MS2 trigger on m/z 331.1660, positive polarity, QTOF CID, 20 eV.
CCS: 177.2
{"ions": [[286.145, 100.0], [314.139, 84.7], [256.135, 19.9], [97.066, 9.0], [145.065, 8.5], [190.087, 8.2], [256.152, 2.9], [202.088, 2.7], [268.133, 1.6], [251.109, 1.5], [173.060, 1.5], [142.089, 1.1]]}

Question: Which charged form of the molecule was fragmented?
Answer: [M+H]+
Question: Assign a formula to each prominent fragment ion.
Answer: 314.139 C18H20NO4+; 286.145 C17H20NO3+; 256.135 C16H18NO2+; 190.087 C11H12NO2+; 145.065 C10H9O+; 97.066 C6H9O+
Question: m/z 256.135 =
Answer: C16H18NO2+
Question: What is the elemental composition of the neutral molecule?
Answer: C18H22N2O4
Question: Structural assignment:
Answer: CC(C(=O)NCC1(C(N)=O)CCOCC1)c1cc2ccccc2o1
Question: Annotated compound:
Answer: 4-{[2-(1-benzofuran-2-yl)propanamido]methyl}oxane-4-carboxamide
